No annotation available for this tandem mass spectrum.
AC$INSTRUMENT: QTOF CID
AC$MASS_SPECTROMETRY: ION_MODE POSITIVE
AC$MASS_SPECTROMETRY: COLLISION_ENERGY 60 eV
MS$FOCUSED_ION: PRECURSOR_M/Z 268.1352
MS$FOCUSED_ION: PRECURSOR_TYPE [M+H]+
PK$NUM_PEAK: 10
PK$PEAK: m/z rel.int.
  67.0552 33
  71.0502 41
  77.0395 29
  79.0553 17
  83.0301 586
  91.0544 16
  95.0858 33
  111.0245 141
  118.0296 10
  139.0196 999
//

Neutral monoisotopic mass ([M+H]+): 268.1352 - 1.0073 = 267.1279 Da
16 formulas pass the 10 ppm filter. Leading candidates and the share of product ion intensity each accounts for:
C7H18FN7OS +0.6 ppm, 91%
C11H19F2NO4 -1.1 ppm, 92%
C14H18FNO3 +3.2 ppm, 100%
C17H17NO2 +7.5 ppm, 69%
Top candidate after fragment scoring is C14H18FNO3 at +3.2 ppm with RDBE 6.
Explaining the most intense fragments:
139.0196 C7H4FO2+, loss of C7H15NO
111.0245 C6H4FO+, loss of C8H15NO2
95.0858 C7H11+, loss of C7H8FNO3
83.0301 C5H4F+, loss of C9H15NO3
71.0502 C4H7O+, loss of C10H12FNO2
67.0552 C5H7+, loss of C9H12FNO3
Each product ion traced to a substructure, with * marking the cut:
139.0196 *C(=O)c1c(O)cccc1F
111.0245 *c1c(O)cccc1F
71.0502 *C1CCCO1
Pretty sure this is CC(CC1CCCO1)NC(=O)c1c(O)cccc1F - formula checks out as C14H18FNO3.
